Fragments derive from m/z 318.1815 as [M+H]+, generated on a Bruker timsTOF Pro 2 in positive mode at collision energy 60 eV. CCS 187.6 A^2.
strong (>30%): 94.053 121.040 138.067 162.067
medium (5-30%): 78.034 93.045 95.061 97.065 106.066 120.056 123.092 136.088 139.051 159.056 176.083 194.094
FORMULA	C17H23N3O3
PRECURSOR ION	C17H24N3O3+
FRAGMENTS	138.067 C6H8N3O+; 121.040 C6H5N2O+; 94.053 C5H6N2+
SMILES	CC1OC(C)C(NC(=O)c2ccnc(NC(=O)C3CC3)c2)C1C
